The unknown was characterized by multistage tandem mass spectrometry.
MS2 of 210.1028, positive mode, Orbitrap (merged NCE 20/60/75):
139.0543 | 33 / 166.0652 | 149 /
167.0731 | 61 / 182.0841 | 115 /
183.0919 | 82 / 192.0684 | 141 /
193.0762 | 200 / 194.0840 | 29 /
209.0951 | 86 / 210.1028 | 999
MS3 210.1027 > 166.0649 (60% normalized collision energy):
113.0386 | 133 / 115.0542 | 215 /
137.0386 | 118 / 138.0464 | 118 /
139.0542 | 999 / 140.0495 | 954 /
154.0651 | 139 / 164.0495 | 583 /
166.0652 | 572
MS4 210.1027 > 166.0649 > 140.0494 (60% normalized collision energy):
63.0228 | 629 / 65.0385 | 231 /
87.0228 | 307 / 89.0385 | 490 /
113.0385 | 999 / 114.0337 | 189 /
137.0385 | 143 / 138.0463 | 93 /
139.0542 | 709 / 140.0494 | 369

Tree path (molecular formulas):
C13H12N3+ -(CH4N2)-> C12H8N+ -(C2H2)-> C10H6N+
Q: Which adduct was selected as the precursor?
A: [M+H]+
Q: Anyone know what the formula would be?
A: C13H11N3
Q: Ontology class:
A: Quinolines and derivatives / Benzoquinolines
Q: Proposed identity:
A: Proflavine
Q: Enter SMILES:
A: Nc1ccc2cc3ccc(N)cc3nc2c1
